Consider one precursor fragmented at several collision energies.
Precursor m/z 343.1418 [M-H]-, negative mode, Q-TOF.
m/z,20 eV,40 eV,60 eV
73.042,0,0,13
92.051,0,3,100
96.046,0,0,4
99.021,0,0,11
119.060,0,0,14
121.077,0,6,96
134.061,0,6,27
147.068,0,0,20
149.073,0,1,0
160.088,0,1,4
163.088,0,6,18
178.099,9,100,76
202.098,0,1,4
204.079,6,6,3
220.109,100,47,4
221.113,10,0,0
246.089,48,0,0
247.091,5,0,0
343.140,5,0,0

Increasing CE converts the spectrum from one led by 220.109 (C11H14N3O2-) to one led by 92.051 (C6H6N-).
Q: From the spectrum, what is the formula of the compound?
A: C17H20N4O4
Q: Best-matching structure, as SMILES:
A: CC(=O)Nc1cccc(CNC(=O)CNC(=O)NCc2ccco2)c1
